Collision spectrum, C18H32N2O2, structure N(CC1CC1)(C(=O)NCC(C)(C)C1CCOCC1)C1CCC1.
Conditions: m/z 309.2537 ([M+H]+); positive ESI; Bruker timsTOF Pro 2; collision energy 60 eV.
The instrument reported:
70.066:12.7%;72.082:24.0%;73.041:13.8%;77.040:10.5%;79.056:41.4%;81.071:100.0%;82.066:18.3%;84.082:33.3%;85.041:15.6%;94.066:13.2%;95.086:31.7%;96.082:74.3%;97.101:16.0%;98.061:18.8%;105.071:13.3%;108.081:19.8%;110.062:13.5%;115.087:13.2%;123.118:25.6%;126.128:26.2%
Collision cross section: 176.7
